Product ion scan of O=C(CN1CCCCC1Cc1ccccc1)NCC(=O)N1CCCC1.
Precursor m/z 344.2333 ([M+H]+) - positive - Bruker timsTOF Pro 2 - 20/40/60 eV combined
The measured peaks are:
INTENSE (> 30 %): 188.144 [C13H18N+], 344.234 [C20H30N3O2+]
MODERATE (5–30 %): 84.081 [C5H10N+], 91.055 [C7H7+], 245.166 [C15H21N2O+], 273.161 [C16H21N2O2+]
FAINT (≤ 5 %): 115.055 [C9H7+], 117.071 [C9H9+], 129.071 [C10H9+]
